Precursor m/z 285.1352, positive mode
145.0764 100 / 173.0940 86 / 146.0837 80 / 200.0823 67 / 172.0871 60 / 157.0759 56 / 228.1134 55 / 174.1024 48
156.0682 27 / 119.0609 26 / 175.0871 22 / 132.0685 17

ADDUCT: [M+H]+
FORMULA: C15H16N4O2
SMILES: N1CC(C(=O)Nc2cccc(-c3nccn3C)c2)CC1=O
NAME: N-[3-(1-methyl-1H-imidazol-2-yl)phenyl]-5-oxopyrrolidine-3-carboxamide
INSTRUMENT: Bruker timsTOF Pro 2
COLLISION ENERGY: 60 eV
CCS: 165.4
